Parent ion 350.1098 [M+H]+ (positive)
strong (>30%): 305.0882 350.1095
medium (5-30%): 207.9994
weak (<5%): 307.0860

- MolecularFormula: C17H20ClN3OS
- Peak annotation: 305.0882 C16H18ClN2S+, 207.9994 C10H7ClNS+
- Deduced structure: CC1(C(N)=O)CCCCN1Cc1csc(-c2ccc(Cl)cc2)n1
- Which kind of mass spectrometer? Bruker timsTOF Pro 2
- Which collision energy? 20 eV
- CCS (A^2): 183.3
